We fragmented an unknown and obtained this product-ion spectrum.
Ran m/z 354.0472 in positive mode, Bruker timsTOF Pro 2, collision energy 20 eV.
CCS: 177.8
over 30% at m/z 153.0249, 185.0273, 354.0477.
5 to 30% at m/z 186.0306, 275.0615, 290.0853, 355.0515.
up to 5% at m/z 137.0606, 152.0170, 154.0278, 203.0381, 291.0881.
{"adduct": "[M+H-CH3OH]+", "fragments": "185.0273 C8H9O3S+, 153.0249 C7H7NOS+, 137.0606 C8H9O2+", "formula": "C16H19NO6S2", "rdbe": "8", "groups": "ester, methoxy, aniline nitrogen, sulfonamide, benzene ring, thiophene", "smiles": "c1c(OC)cc(S(=O)(=O)Nc2sc(C)c(C)c2C(=O)OC)cc1OC"}
